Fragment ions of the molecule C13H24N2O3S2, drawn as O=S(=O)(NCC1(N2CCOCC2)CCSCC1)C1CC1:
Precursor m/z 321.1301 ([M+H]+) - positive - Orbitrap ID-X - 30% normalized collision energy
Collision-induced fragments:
79.0538 (6), 81.0331 (4, C5H5O+), 88.0752 (93, C4H10NO+), 101.0415 (2, C5H9S+), 113.0415 (100, C6H9S+), 134.0266 (4, C4H8NO2S+), 234.0615 (28, C9H16NO2S2+), 321.1271 (22)
